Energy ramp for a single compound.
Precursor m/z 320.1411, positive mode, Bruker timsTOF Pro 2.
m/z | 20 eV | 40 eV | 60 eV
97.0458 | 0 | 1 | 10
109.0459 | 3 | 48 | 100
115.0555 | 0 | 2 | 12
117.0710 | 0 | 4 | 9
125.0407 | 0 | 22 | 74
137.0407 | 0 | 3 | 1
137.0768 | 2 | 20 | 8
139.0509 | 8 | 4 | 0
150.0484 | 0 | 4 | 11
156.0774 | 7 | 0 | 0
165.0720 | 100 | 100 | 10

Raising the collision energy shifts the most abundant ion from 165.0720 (C10H10FO+) to 109.0459 (C7H6F+).
Q: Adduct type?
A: [M+H]+
Q: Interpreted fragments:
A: 165.0720 C10H10FO+; 137.0768 C9H10F+; 125.0407 C7H6FO+; 109.0459 C7H6F+; 97.0458 C6H6F+
Q: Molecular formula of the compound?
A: C16H18FN3O3
Q: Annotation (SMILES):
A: Cc1noc(CCC(=O)NC2CCCOc3cc(F)ccc32)n1
Q: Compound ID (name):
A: N-(8-fluoro-2,3,4,5-tetrahydro-1-benzoxepin-5-yl)-3-(3-methyl-1,2,4-oxadiazol-5-yl)propanamide
